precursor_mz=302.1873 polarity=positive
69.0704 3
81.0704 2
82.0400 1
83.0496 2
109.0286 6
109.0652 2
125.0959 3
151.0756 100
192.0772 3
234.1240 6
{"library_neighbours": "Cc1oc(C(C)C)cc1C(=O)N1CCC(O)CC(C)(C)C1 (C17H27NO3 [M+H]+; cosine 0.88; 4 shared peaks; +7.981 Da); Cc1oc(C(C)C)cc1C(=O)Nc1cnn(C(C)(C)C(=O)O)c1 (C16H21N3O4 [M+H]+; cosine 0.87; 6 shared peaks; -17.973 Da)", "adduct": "[M+H]+", "neutral_mass": "301.1790", "formula": "C17H23N3O2", "fragments": "234.1240 C12H16N3O2+; 151.0756 C9H11O2+; 109.0286 C6H5O2+", "groups": "amide; furan; pyrazole", "smiles": "Cc1oc(C(C)C)cc1C(=O)Nc1cnn(C(C)C2CC2)c1", "name": "N-[1-(1-cyclopropylethyl)-1H-pyrazol-4-yl]-2-methyl-5-(propan-2-yl)furan-3-carboxamide", "instrument": "Bruker timsTOF Pro 2", "collision_energy": "40 eV", "ccs": "185.2"}
